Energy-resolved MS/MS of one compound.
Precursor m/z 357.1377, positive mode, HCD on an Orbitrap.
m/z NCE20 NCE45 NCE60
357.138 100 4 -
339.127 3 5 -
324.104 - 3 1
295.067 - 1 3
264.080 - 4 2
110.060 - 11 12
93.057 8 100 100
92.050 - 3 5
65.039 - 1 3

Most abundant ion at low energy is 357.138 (C18H21N4O2S+); at high energy it is 93.057 (C6H7N+).
adduct	[M+H]+
fragments	93.057 C6H7N+
formula	C18H20N4O2S
smiles	CCCc1cnc2c(c1SCc1ccccn1)c(=O)n(C)c(=O)n2C
